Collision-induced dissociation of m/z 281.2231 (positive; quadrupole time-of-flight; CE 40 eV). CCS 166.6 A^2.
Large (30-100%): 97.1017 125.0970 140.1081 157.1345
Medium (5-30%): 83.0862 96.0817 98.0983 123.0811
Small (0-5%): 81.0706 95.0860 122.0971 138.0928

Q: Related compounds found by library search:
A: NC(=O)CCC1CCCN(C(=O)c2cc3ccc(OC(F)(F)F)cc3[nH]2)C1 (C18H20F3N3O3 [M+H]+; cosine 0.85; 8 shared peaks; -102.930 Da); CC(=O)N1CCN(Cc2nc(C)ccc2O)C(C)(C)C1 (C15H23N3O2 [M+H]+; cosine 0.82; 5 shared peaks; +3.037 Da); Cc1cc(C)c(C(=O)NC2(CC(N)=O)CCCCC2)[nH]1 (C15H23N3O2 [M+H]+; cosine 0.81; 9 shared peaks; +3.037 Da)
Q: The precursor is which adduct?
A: [M+H]+
Q: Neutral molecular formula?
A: C16H28N2O2
Q: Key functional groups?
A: amide
Q: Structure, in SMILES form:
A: CC1(C)C(C(=O)N2CCCC(CC(N)=O)CC2)C1(C)C
Q: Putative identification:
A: 2-[1-(2,2,3,3-tetramethylcyclopropanecarbonyl)azepan-4-yl]acetamide
